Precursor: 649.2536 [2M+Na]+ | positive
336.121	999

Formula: C18H19NO4
Fragments: 336.121 C18H19NNaO4+
Instrument: Bruker timsTOF Pro 2
Collision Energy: 20/40/60 eV combined
Ccs: 231.7
